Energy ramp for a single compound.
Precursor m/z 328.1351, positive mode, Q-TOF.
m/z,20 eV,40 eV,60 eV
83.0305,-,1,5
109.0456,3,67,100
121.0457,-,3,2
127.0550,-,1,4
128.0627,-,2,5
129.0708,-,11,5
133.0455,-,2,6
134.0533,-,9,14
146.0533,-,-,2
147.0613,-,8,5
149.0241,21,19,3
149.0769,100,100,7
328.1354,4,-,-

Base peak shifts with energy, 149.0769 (C10H10F+) first, then 109.0456 (C7H6F+) at the top of the ramp.
adduct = [M+H]+
formula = C19H18FNO3
smiles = CN(C(=O)c1cccc2c1OCO2)C(c1ccc(F)cc1)C1CC1
